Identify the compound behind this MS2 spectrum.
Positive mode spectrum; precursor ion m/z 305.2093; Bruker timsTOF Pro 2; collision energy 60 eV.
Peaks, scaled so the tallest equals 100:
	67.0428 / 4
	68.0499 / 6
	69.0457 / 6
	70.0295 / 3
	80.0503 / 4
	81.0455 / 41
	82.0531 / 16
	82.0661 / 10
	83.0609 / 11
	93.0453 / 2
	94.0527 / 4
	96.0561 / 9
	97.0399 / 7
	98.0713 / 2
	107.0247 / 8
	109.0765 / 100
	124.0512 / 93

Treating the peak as [M+H]+ leaves a neutral of 305.2093 - 1.0073 = 304.2020 Da.
Only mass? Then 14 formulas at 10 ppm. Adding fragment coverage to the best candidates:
C12H25FN6O2 -0.9 ppm, 99%
C13H29N4O2P -2.6 ppm, 69%
C15H24N6O +2.8 ppm, 100%
C12H28N6OS -8.2 ppm, 69%
Tied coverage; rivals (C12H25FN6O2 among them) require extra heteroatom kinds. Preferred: C15H24N6O, +2.8 ppm, RDBE 7.
Formulas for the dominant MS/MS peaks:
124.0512 C5H6N3O+, loss of C10H19N3
109.0765 C6H9N2+, loss of C9H16N4O
107.0247 C5H3N2O+, loss of C10H22N4
96.0561 C4H6N3+, loss of C11H19N3O
83.0609 C4H7N2+, loss of C11H18N4O
82.0531 C4H6N2+, loss of C11H19N4O
81.0455 C4H5N2+, loss of C11H20N4O
Q: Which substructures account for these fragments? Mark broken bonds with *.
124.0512 *C(=O)Nc1cnn(*)c1C
109.0765 *C(C)c1cnn(C)c1
96.0561 *Nc1cnn(*)c1C
83.0609 *c1cnn(C)c1
Assigned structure CCC(C)n1ncc(NC(=O)NC(C)c2cnn(C)c2)c1C; molecular formula C15H24N6O.
